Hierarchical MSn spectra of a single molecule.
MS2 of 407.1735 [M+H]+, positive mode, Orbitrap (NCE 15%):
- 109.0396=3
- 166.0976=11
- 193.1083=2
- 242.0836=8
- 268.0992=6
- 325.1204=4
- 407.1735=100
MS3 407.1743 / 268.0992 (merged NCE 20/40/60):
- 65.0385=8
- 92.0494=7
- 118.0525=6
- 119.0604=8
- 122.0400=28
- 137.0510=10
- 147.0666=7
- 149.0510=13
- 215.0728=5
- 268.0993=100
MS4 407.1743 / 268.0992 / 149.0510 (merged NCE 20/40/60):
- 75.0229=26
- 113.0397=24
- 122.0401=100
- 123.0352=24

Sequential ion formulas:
C20H20FN8O+, minus C6H9N3O gives C14H11FN5+
1. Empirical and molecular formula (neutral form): C20H19FN8O
2. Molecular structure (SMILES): CN(C(=O)c1ccn(C)n1)C1CN(c2ccc3nnc(-c4cccc(F)c4)n3n2)C1
